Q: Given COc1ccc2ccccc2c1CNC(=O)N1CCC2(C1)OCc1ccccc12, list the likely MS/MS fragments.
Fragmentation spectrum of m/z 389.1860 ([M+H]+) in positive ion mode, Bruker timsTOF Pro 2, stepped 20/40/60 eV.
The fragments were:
202.087 100 <C12H12NO2+>, 171.081 48 <C12H11O+>, 141.071 43 <C11H9+>, 131.086 41 <C10H11+>, 174.056 27 <C10H8NO2+>, 231.113 24 <C13H15N2O2+>
91.055 9 <C7H7+>, 146.061 9 <C9H8NO+>, 115.055 9 <C9H7+>, 117.070 9 <C9H9+>, 160.077 6 <C10H10NO+>, 159.081 5 <C11H11O+>
103.055 5 <C8H7+>, 389.186 4 <C24H25N2O3+>, 129.070 4 <C10H9+>, 131.050 3 <C9H7O+>, 130.066 3 <C9H8N+>, 143.085 3 <C11H11+>
Ion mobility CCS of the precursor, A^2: 197.9
